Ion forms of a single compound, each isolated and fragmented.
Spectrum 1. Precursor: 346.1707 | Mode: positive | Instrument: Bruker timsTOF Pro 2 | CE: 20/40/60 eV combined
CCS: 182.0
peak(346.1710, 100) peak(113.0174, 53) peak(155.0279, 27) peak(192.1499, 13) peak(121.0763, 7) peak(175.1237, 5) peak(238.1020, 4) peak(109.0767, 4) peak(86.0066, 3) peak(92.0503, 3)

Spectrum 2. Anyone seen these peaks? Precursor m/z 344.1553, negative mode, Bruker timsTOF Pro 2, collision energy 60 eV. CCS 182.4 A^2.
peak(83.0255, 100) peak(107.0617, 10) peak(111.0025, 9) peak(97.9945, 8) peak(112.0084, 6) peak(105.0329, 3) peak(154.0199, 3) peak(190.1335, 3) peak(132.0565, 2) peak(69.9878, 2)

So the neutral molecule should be 345.1634 from 346.1707 as [M+H]+, 345.1626 from 344.1553 as [M-H]-.
FORMULA: C17H23N5OS
FRAGMENTS: from the [M-H]- precursor, 112.0084 C4H4N2S-; 111.0025 C4H3N2S-; 107.0617 C6H7N2-; 97.9945 C3H2N2S-
NAME: N-{4-[(3-{[(4-methylpyridin-2-yl)amino]methyl}pyrrolidin-1-yl)methyl]-1,3-thiazol-2-yl}acetamide
SMILES: CC(=O)Nc1nc(CN2CCC(CNc3cc(C)ccn3)C2)cs1
